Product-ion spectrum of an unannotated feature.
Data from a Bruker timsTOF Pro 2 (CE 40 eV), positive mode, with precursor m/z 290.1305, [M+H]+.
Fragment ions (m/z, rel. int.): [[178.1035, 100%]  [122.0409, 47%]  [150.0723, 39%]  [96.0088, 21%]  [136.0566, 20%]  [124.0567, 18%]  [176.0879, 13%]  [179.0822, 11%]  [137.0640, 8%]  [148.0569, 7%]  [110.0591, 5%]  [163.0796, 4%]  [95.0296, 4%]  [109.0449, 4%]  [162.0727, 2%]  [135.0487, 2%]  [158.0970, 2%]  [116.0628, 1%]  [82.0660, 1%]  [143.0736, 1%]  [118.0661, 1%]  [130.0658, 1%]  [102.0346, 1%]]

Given [M+H]+, one obtains M = 290.1305 - 1.0073 = 289.1232 Da.
Considering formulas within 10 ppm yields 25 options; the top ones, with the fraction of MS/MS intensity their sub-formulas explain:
C15H16FN3O2 +2.0 ppm, 98%
C12H17F2N3O3 -2.0 ppm, 90%
C8H13F2N9O +7.3 ppm, 93%
C10H19N5O3S +8.2 ppm, 96%
NOTE: C15H16FN3O2 and C10H19N5O3S tie on coverage -> reporting C15H16FN3O2 (+2.0 ppm, RDBE 9)
Product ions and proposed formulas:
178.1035 C11H13FN+, loss of C4H4N2O2
150.0723 C9H9FN+, loss of C6H8N2O2
136.0566 C8H7FN+, loss of C7H10N2O2
122.0409 C7H5FN+, loss of C8H12N2O2
96.0088 C4H2NO2+, loss of C11H15FN2
These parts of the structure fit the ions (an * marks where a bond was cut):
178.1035 *C1CCCN(c2ccccc2F)C1
96.0088 *C(=O)c1ccon1
Answer: C15H16FN3O2, C1CCC(NC(=O)c2ccon2)CN1c1ccccc1F
